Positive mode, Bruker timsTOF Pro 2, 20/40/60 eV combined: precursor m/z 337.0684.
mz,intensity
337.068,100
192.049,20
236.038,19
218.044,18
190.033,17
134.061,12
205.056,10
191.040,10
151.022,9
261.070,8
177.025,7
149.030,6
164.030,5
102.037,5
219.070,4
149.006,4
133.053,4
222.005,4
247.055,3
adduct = [M+H]+
formula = C15H16N2O3S2
smiles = COc1ccc(-c2ncc(C(=O)N3CCS(=O)CC3)s2)cc1
